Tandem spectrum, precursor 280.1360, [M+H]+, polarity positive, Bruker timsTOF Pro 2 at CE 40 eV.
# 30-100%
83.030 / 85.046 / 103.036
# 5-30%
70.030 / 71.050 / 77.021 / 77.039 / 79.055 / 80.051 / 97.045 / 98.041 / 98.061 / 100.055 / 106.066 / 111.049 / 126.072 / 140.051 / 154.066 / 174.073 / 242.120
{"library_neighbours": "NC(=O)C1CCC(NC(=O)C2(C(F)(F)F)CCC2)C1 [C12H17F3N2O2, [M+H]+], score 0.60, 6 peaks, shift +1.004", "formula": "C12H19F2NO4", "rdbe": "3", "name": "2,2-difluoro-2-(1-hydroxycyclobutyl)-1-[2-(methoxymethyl)morpholin-4-yl]ethan-1-one", "smiles": "COCC1CN(C(=O)C(F)(F)C2(O)CCC2)CCO1"}
